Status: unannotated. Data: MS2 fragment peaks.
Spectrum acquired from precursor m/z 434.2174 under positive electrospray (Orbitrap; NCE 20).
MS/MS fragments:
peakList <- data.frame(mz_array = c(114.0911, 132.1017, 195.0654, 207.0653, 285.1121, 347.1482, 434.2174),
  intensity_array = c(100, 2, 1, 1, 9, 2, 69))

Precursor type [M+H]+; M(neutral) = 434.2174 - 1.0073 = 433.2101 Da.
Accurate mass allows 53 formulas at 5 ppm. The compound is C23H31NO7 (+0.2 ppm, 9 rings plus double bonds).
The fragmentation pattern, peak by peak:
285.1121 C17H17O4+, loss of C6H15NO3
114.0911 C6H12NO+, loss of C17H20O6
Compound: mycophenolate mofetil. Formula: C23H31NO7. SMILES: C1COCCN1CCOC(=O)CCC(C)=CCc1c(O)c2c(c(C)c1OC)COC2=O.
Some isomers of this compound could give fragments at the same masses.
